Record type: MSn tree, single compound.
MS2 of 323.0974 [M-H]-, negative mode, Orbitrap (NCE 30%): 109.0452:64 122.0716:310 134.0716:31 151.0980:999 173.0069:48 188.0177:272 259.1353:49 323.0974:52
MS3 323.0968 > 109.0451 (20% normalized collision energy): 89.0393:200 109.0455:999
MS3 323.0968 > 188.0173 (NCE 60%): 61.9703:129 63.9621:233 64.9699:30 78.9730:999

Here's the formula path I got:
C14H16FN4O2S- -(C7H10N4O2S)-> C7H6F-
- Write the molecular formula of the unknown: C14H17FN4O2S
- Substance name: 3-{1-[(3-FLUOROPHENYL)METHANESULFONYL]PYRROLIDIN-2-YL}-5-METHYL-4H-1,2,4-TRIAZOLE
- What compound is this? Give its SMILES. Cc1nc(C2CCCN2S(=O)(=O)Cc2cccc(F)c2)n[nH]1
